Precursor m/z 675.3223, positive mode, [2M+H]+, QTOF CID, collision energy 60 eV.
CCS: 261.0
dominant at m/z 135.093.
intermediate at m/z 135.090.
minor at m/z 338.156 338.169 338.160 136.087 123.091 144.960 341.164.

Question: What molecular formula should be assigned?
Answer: C15H23N5O2S
Question: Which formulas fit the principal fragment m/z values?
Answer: 135.093 C8H11N2+
Question: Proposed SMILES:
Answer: n1c(CNS(=O)(=O)c2cn(CC(C)C)cn2)cn2c1CCCC2
